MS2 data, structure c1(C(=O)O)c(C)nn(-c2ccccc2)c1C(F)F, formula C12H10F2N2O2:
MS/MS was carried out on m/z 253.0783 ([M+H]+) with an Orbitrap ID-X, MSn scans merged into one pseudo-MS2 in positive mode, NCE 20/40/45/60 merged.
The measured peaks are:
strong (>30%): 115.0541 159.0915 169.0760 185.0709 189.0822 253.0781
medium (5-30%): 51.0229 89.0385 95.0490 142.0650 144.0444 168.0682
